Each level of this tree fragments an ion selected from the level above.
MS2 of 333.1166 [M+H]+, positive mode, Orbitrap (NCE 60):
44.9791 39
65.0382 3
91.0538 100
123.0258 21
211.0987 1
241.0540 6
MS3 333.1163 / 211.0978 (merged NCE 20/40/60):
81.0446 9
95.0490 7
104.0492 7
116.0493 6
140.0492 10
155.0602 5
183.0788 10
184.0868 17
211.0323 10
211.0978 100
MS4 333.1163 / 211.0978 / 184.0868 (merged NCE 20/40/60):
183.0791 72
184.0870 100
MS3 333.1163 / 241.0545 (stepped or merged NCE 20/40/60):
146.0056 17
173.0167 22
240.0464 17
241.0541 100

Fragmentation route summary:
C19H17N4S+, minus C7H8 gives C12H9N4S+
FORMULA: C19H16N4S
SMILES: Cn1nc(-c2ccccc2)c2c(=S)n(Cc3ccccc3)ncc21
